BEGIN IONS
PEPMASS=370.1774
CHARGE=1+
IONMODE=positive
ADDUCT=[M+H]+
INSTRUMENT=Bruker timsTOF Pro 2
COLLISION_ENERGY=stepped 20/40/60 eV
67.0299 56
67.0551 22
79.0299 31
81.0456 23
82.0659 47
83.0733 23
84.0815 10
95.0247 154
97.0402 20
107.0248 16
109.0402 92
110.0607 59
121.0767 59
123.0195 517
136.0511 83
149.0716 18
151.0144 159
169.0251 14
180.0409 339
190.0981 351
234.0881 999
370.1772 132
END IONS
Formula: C20H23N3O4
Smiles: CC(C)c1ccc(OC2CCN(C(=O)c3cnc(C(=O)O)cn3)CC2)cc1
